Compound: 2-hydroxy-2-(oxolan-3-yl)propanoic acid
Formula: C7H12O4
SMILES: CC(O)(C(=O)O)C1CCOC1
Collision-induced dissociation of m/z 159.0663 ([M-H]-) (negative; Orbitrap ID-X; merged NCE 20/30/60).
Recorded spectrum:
41.0028,"9"
83.0498,"32"
95.0499,"8"
101.0605,"5"
111.0449,"2"
113.0606,"65"
159.0661,"100"
